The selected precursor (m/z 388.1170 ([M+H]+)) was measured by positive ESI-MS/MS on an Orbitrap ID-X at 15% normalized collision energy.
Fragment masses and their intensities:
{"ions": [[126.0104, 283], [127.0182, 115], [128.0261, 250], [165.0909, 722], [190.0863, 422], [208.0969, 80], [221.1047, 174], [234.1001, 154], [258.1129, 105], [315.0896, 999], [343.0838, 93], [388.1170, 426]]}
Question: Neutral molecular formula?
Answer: C18H18ClN5O3
Question: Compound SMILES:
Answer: COc1ccc(CCNC(=O)c2nnn(-c3ccc(Cl)cc3)n2)cc1OC
